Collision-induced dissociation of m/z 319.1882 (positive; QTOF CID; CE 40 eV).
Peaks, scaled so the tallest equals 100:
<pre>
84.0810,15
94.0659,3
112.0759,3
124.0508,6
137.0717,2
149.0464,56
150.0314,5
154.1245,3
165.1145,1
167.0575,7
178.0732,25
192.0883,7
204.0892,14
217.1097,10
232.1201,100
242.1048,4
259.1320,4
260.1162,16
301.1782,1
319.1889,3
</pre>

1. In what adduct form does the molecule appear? [M+H]+
2. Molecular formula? C15H22N6O2
3. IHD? 8
4. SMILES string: c1(N2CCCC(C(=O)NCCC)C2)nc2c(cnn2C)c(=O)[nH]1
